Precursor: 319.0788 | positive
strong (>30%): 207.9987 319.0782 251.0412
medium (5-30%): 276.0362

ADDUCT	[M+H]+
FORMULA	C15H15ClN4S
FRAGMENTS	251.0412 C12H12ClN2S+; 207.9987 C10H7ClNS+
SMILES	Clc1ccccc1-c1nc(CNCCn2cccn2)cs1
INSTRUMENT	Bruker timsTOF Pro 2
COLLISION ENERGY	20 eV
CCS	169.7
